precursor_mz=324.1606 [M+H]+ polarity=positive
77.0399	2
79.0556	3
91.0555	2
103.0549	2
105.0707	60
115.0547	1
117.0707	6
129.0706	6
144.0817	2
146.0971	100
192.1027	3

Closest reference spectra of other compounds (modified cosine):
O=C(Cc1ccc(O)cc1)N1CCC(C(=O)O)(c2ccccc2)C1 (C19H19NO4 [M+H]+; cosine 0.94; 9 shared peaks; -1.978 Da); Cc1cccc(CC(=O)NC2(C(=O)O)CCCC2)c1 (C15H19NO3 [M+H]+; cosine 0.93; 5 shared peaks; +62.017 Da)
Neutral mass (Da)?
323.1521
Formula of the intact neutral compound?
C20H21NO3
Assign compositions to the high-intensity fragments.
192.1027 C11H14NO2+, 146.0971 C10H12N+, 129.0706 C10H9+, 117.0707 C9H9+, 105.0707 C8H9+
Any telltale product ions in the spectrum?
77.0399 = phenyl
Predicted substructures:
carboxylic acid; amide; benzene ring; pyrrolidine
SMILES:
Cc1cccc(CC(=O)N2CCC(C(=O)O)(c3ccccc3)C2)c1
Which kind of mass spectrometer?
Bruker timsTOF Pro 2
Collision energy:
40 eV
Collision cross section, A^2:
180.4
